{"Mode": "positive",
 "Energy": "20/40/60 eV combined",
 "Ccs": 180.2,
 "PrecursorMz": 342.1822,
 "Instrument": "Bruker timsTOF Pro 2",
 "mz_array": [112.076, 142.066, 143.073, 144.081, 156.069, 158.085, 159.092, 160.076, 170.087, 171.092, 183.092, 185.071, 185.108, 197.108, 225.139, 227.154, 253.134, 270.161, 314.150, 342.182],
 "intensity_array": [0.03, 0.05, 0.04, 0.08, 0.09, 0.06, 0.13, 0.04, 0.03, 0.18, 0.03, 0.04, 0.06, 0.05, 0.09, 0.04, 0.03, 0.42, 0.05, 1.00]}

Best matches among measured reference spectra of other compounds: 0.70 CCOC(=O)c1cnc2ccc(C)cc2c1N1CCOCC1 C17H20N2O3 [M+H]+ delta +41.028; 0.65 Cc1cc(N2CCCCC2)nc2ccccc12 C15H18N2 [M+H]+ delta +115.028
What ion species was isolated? [M+H]+
Anyone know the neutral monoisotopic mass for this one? 341.1739
Candidate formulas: C16H30ClF2NS (-1.9 ppm), C19H23N3O3 (+2.9 ppm), C17H20FN7 (-4.4 ppm), C12H20FN9O2 (+7.4 ppm); 41 CHNOPSFCl formulas within 10 ppm
What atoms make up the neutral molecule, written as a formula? C19H23N3O3
Give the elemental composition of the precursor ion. C19H24N3O3+
Q: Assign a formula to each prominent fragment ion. 270.161 C16H20N3O+; 225.139 C15H17N2+; 171.092 C11H11N2+; 156.069 C10H8N2+; 144.081 C10H10N+
Structure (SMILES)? CCOC(=O)c1cnc2ccc(C)cc2c1N1CCCC(C(N)=O)C1
